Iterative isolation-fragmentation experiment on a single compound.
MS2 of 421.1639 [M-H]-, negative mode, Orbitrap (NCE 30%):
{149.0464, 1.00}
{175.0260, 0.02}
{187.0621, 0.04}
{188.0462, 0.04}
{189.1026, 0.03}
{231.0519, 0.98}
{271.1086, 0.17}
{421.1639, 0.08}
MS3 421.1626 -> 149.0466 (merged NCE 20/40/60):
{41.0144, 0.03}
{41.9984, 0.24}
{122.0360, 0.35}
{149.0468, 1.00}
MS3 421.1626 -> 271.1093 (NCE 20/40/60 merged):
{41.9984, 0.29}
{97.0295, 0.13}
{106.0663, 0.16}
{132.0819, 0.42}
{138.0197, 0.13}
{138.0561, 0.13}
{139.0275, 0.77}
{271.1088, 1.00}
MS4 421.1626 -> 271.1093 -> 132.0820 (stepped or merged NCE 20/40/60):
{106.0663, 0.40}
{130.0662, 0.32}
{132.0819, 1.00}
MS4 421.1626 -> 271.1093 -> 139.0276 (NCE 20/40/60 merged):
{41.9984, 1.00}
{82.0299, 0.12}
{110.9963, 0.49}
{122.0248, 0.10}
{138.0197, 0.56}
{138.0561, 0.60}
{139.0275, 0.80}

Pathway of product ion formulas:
C21H21N6O4- -(C15H16N2O3)-> C6H5N4O-
C21H21N6O4- -(C6H6N4O)-> C15H15N2O3- -(C6H5NO3)-> C9H10N-
C21H21N6O4- -(C6H6N4O)-> C15H15N2O3- -(C9H10N)-> C6H5NO3-
Formula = C21H22N6O4
Smiles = Cc1ccc(N2CCN(C(=O)CCC(=O)Nc3ccc4[nH]c(=O)[nH]c4n3)CC2=O)cc1
